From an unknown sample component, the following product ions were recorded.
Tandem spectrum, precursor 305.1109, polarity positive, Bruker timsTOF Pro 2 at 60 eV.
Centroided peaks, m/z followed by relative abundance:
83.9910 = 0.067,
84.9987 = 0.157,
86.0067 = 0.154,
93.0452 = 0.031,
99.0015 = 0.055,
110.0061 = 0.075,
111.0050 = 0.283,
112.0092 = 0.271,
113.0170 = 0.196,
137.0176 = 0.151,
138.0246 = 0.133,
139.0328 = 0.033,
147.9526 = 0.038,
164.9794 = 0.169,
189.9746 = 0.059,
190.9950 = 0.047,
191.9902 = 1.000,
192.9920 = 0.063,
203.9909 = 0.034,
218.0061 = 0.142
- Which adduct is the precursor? [M+H]+
- Formula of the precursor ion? C11H21N4O2S2+
- Interpreted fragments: 191.9902 C4H6N3O2S2+; 113.0170 C4H5N2S+; 112.0092 C4H4N2S+
- Proposed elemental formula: C11H20N4O2S2
- Proposed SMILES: CC(C)NC1CCN(c2ncc(S(N)(=O)=O)s2)CC1
